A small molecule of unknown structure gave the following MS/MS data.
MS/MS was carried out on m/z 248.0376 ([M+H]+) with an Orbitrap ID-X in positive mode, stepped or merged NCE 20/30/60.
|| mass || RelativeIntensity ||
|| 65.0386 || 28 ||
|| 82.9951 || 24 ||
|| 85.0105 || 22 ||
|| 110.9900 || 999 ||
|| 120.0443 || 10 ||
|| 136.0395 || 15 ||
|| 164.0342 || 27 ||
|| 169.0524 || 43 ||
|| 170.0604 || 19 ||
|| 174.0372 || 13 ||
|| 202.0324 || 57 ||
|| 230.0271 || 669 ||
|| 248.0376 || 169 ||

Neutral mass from [M+H]+: 248.0376 - 1.0073 = 247.0303 Da.
Formula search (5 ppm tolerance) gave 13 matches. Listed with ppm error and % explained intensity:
C12H9NO3S 0.0 ppm, 100%
C7H10ClN5OS +3.5 ppm, 57%
C6H10N5O2PS +4.2 ppm, 57%
C9H10FNO4S -4.6 ppm, 58%
m/z 174.0372 unexplained by C9H10FNO4S; explained by C12H9NO3S as C10H8NS+.
The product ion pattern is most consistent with C12H9NO3S (mass error 0.0 ppm, RDBE 9).
What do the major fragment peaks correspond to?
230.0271 C12H8NO2S+, loss of water (H2O)
202.0324 C11H8NOS+, loss of formic acid (or H2O + CO) (CH2O2)
110.9900 C5H3OS+, loss of C7H7NO2
These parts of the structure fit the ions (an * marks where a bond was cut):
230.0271 *C(=O)c1cccc(NC(=O)c2cccs2)c1
202.0324 *c1cccc(NC(=O)c2cccs2)c1
110.9900 *C(=O)c1cccs1
Record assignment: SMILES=O=C(O)c1cccc(NC(=O)c2cccs2)c1; formula=C12H9NO3S
